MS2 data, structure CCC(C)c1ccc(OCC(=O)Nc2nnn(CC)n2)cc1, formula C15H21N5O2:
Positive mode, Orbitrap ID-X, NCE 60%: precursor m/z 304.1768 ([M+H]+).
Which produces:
dominant (>30%): 55.029 57.070 79.054 91.054 95.049 105.070 107.049 126.041
